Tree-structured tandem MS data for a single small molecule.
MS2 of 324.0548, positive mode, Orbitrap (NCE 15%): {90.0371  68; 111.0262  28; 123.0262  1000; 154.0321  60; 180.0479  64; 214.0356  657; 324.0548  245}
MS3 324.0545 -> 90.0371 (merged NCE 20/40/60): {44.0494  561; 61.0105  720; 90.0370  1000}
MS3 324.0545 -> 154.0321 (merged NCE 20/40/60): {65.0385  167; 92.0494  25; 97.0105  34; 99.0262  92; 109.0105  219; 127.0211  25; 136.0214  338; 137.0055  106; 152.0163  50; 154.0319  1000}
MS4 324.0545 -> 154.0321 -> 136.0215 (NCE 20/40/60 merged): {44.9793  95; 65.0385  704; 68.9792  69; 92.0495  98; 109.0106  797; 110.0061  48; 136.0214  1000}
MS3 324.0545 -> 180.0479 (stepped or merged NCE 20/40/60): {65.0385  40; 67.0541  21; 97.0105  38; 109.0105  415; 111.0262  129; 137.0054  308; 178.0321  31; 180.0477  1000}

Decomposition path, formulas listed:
C15H18NOS3+ -(C12H10OS2)-> C3H8NS+
C15H18NOS3+ -(C8H10S2)-> C7H8NOS+ -(H2O)-> C7H6NS+
C15H18NOS3+ -(C6H8S2)-> C9H10NOS+
1. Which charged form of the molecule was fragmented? [M+H]+
2. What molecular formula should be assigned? C15H17NOS3
3. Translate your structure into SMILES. O=C(Cc1cccs1)N1CCSC(c2cccs2)CC1
